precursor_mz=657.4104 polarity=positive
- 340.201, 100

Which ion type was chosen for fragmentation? [2M+Na]+. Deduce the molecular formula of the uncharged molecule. C18H27N3O2. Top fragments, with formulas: 340.201 C18H27N3NaO2+. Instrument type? Bruker timsTOF Pro 2. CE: 20 eV. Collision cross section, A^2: 255.3.
